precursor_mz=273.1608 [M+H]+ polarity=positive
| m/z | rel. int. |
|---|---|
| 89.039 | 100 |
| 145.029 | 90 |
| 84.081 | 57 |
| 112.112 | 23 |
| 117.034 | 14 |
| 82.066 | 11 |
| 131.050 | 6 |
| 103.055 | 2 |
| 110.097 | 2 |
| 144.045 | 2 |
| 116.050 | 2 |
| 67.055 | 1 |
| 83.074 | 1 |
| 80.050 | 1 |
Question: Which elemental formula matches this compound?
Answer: C16H20N2O2
Question: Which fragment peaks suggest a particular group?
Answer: 84.081 = tetrahydropyridinium (piperidine type)
Question: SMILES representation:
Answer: C1CCN(CC)CC1NC(=O)c1coc2ccccc12
Question: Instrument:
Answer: Bruker timsTOF Pro 2
Question: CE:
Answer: 60 eV
